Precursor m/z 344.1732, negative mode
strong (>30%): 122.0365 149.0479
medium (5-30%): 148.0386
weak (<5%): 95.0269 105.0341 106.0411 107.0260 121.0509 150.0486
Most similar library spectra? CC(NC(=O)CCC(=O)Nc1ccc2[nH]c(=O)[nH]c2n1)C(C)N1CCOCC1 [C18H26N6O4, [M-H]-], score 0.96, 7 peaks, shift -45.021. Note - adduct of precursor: [M-H]-. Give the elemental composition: C17H23N5O3. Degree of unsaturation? 9. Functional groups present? amide; pyridine; imidazole. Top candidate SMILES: N(C(=O)CCC(=O)NC1CCCCCC1)c1ccc2[nH]c(=O)[nH]c2n1. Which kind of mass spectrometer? Bruker timsTOF Pro 2. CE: 60 eV. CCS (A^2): 180.2.
